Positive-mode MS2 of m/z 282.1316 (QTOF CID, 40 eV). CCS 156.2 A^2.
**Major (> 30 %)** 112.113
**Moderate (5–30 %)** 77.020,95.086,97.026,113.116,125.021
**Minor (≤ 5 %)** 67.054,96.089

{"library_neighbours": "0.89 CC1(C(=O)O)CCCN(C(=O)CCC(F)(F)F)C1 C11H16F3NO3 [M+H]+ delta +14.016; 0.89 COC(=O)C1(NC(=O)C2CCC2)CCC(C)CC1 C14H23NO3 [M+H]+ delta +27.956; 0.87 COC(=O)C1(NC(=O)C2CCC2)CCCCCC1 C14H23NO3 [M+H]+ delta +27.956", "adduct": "[M+H]+", "neutral_mass": "281.1239", "candidate_formulas": "C12H18F3NO3 (+1.6 ppm), C10H23N3O2S2 (+4.1 ppm), C18H16FNO (+9.7 ppm); 16 CHNOPSFCl formulas within 10 ppm", "formula": "C12H18F3NO3", "fragments": "125.021 C4H4F3O+, 112.113 C7H14N+, 95.086 C7H11+", "name": "4-methyl-1-(4,4,4-trifluorobutanamido)cyclohexane-1-carboxylic acid", "smiles": "CC1CCC(NC(=O)CCC(F)(F)F)(C(=O)O)CC1"}
